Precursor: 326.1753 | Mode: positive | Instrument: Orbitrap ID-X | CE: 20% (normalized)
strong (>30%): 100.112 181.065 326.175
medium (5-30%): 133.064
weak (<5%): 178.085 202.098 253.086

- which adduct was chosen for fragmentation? [M+H]+
- what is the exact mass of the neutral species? 325.1678
- What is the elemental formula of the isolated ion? C20H24NO3+
- Assigned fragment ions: 253.086 C16H13O3+, 181.065 C13H9O+, 133.064 C9H9O+, 100.112 C6H14N+
- Which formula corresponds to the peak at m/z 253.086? C16H13O3+
- Which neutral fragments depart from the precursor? C4H11N (diethylamine) to 253.086
- Which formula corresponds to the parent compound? C20H23NO3
- In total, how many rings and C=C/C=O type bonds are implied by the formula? 10
- Identify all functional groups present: ester, tertiary amine, benzene ring
- In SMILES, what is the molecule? CCN(CC)CCOC(=O)C1c2ccccc2Oc2ccccc21
